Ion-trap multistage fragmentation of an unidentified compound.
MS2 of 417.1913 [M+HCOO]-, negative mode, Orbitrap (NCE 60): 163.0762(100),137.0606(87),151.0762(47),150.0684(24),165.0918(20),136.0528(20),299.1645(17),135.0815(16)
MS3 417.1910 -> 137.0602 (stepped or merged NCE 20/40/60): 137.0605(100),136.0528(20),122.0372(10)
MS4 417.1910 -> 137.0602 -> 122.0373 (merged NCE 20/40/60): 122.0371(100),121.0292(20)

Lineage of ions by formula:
C23H29O7- -(C15H20O5)-> C8H9O2- -(CH3)-> C7H6O2-
FORMULA: C22H28O5
CLASS: Lipids and lipid-like molecules > Steroids and steroid derivatives > Hydroxysteroids
NAME: meprednisone
SMILES: O=C1CC2(C)C(CC(C)C2(O)C(=O)CO)C2CCC3=CC(=O)C=CC3(C)C12
